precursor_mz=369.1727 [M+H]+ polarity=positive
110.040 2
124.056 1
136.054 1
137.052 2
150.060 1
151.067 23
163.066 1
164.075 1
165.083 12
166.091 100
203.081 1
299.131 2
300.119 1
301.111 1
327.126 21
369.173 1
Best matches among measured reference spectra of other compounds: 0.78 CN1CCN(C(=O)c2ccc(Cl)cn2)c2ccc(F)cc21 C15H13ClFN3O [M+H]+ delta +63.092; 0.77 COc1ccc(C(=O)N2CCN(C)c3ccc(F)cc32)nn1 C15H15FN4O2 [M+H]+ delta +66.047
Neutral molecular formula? C20H21FN4O2
Formula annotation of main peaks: 327.126 C17H16FN4O2+, 166.091 C9H11FN2+, 165.083 C9H10FN2+, 151.067 C8H8FN2+
What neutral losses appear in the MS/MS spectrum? C3H6 (propene) to 327.126
What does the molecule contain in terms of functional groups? amide, aniline nitrogen, benzene ring, pyridine, aryl fluoride
Molecular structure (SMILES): Cc1cc(C(=O)N2CCN(C)c3cc(F)ccc32)c2c(C(C)C)noc2n1
Instrument: Bruker timsTOF Pro 2
Collision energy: 20/40/60 eV combined
Collision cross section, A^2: 184.1
